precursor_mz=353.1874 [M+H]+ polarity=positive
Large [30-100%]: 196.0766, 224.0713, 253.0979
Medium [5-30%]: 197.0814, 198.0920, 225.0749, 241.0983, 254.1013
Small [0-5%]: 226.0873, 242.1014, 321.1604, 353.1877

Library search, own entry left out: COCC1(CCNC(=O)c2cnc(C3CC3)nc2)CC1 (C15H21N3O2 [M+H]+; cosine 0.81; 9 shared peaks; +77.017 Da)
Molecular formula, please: C21H24N2O3
Name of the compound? 5-(2,3-dihydro-1-benzofuran-5-yl)-N-[2-(1-methoxycyclobutyl)ethyl]pyridine-3-carboxamide
What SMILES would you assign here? C1CCC1(CCNC(=O)c1cncc(-c2ccc3c(c2)CCO3)c1)OC
Instrument: Bruker timsTOF Pro 2
Energy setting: 40 eV
